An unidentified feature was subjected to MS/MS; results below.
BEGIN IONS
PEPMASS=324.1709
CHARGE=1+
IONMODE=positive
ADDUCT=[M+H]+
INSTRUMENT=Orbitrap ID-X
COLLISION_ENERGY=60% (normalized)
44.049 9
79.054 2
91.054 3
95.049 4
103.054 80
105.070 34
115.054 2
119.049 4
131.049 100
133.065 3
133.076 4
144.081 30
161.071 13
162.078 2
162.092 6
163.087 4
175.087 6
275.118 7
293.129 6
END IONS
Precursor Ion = C19H22N3O2+
Formula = C19H21N3O2
Smiles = CNCCc1ccccc1C(=O)Nc1ccc2c(c1)CCC(=O)N2
